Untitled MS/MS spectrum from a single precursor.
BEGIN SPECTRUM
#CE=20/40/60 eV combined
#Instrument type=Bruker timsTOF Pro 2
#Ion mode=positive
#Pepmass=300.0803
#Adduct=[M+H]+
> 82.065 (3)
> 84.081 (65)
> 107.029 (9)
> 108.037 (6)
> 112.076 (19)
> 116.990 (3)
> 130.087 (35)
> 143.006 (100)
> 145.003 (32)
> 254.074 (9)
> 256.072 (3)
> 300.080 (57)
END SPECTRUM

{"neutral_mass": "299.0724", "precursor_ion": "C14H16ClFNO3+", "fragments": "254.074 C13H14ClFNO+; 143.006 C7H5ClF+; 130.087 C6H12NO2+; 112.076 C6H10NO+; 108.037 C7H5F+; 107.029 C7H4F+; 84.081 C5H10N+; 82.065 C5H8N+", "neutral_losses": "CH2O2 (formic acid (or H2O + CO)) to 254.074", "formula": "C14H15ClFNO3", "rdbe": "7", "groups": "carboxylic acid; amide; benzene ring; pyrrolidine; aryl fluoride; aryl chloride", "smiles": "CC1(C(=O)O)CCN(C(=O)Cc2c(F)cccc2Cl)C1", "name": "1-[2-(2-chloro-6-fluorophenyl)acetyl]-3-methylpyrrolidine-3-carboxylic acid"}
